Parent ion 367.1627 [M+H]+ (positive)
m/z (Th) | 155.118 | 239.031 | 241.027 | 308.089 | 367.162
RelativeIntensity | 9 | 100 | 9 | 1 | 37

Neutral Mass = 366.1548
Formula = C17H26N4OS2
Smiles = CCN(CC)c1nc2sc(C(=O)N3CCC(N(C)CC)C3)cc2s1
Instrument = Bruker timsTOF Pro 2
Collision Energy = 20 eV
Ccs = 193.1
